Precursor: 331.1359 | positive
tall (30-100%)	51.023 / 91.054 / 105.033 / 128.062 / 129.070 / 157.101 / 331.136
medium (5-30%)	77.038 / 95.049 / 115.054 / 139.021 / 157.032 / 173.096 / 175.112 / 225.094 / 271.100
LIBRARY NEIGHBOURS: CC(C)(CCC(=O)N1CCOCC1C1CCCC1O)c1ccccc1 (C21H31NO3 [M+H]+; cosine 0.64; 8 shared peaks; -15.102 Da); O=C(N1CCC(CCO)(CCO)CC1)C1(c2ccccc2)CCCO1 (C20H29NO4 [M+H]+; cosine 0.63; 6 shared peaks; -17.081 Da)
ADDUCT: [M+H]+
NEUTRAL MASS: 330.1290
FORMULA: C19H22O3S
FRAGMENTS: 157.101 C12H13+; 129.070 C10H9+; 105.033 C7H5O+
SMILES: Cc1ccc(S(=O)(=O)CCCCCC(=O)c2ccccc2)cc1
NAME: 6-[(4-methylphenyl)sulfonyl]-1-phenyl-1-hexanone
INSTRUMENT: Orbitrap ID-X, MSn scans merged into one pseudo-MS2
COLLISION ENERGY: NCE 20/30/40/60 merged
